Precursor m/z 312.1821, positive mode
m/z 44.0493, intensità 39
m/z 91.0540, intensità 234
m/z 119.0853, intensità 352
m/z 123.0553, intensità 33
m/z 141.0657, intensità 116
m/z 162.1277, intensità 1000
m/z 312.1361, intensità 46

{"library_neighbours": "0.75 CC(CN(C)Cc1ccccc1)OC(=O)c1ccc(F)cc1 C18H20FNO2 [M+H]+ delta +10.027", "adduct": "[M+H]+", "candidate_formulas": "C17H21N5O (+0.7 ppm), C13H26FNO6 (+1.3 ppm), C14H30FNOS2 (-1.5 ppm), C16H25NO5 (+5.0 ppm); 10 CHNOPSFCl formulas within 5 ppm", "formula": "C17H21N5O", "diagnostic_ions": "91.0540 = benzyl/tropylium", "smiles": "CC(CN(C)Cc1nnc2c(=O)n(C)ccn12)c1ccccc1", "instrument": "Orbitrap ID-X", "collision_energy": "30% (normalized)"}
